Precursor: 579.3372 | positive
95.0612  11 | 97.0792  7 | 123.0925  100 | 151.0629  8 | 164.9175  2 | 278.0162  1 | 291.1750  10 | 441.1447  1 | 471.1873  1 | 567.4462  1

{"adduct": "[2M+H]+", "formula": "C13H19N7O", "rdbe": "8", "smiles": "CCn1ccnc1C(C)NC(=O)c1nc2n(n1)CCCN2", "instrument": "Bruker timsTOF Pro 2", "collision_energy": "60 eV", "ccs": "271.5"}
